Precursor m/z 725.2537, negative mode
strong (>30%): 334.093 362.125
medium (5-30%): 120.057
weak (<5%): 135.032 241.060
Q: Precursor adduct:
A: [2M-H]-
Q: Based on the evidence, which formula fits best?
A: C17H16F3N5O
Q: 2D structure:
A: Cn1c(C(=O)NC2(c3nnc[nH]3)CCC2)cc2cc(C(F)(F)F)ccc21
Q: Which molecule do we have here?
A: 1-methyl-N-[1-(4H-1,2,4-triazol-3-yl)cyclobutyl]-5-(trifluoromethyl)-1H-indole-2-carboxamide
Q: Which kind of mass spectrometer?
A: Bruker timsTOF Pro 2
Q: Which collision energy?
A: 20/40/60 eV combined
Q: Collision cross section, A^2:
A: 249.6
